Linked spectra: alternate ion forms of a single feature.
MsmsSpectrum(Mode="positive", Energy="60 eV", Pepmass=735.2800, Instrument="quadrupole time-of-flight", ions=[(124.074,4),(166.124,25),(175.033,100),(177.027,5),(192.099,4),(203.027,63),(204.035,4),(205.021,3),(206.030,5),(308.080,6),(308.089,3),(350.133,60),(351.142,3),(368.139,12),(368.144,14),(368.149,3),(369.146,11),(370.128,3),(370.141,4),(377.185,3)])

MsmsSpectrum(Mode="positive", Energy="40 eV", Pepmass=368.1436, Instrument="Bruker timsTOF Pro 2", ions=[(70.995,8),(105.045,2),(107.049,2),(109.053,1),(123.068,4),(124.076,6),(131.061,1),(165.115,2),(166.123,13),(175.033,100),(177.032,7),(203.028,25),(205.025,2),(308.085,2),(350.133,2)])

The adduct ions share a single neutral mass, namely 367.1364 from 735.2800 as [2M+H]+, 367.1363 from 368.1436 as [M+H]+.
FORMULA: C20H21N3O2S
FRAGMENTS: from the [M+H]+ precursor, 203.028 C10H7N2OS+; 175.033 C9H7N2S+; 166.123 C10H16NO+; 124.076 C7H10NO+; 123.068 C7H9NO+
SMILES: C(CC)Oc1ccc(NC(=O)Cc2csc(-c3cccnc3)n2)c(C)c1
